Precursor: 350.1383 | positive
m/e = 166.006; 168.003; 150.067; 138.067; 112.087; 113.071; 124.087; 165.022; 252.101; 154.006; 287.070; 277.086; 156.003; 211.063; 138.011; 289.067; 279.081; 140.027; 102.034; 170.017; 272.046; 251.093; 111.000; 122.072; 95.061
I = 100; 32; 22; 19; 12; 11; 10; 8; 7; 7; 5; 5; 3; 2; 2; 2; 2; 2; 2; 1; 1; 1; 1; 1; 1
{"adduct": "[M+H]+", "neutral_mass": "349.1306", "formula": "C16H20ClN5O2", "smiles": "CCNC(=O)c1ccc(Cl)cc1NCC(=O)Nc1cc(C)nn1C", "instrument": "Bruker timsTOF Pro 2", "collision_energy": "40 eV", "ccs": "184.7"}
